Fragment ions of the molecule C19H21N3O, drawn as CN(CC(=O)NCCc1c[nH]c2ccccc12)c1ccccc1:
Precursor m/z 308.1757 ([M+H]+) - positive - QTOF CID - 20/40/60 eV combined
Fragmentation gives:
77.0388,"0.06" "C6H5+"
103.0544,"0.03" "C8H7+"
104.0501,"0.04" "C7H6N+"
105.0575,"0.05" "C7H7N+"
118.0655,"0.03" "C8H8N+"
120.0812,"1.00" "C8H10N+"
144.0811,"0.06" "C10H10N+"
308.1764,"0.07" "C19H22N3O+"
